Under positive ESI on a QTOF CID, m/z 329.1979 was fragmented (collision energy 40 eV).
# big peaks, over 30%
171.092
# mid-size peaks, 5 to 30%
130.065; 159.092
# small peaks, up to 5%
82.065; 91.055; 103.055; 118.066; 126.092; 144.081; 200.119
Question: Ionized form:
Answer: [M+H]+
Question: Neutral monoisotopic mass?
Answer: 328.1899
Question: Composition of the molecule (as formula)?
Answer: C18H24N4O2
Question: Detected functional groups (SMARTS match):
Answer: amide; secondary amine; benzene ring; imidazole
Question: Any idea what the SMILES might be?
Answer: Cc1ncc(CNCC2(C(N)=O)CCOCC2)n1-c1ccccc1
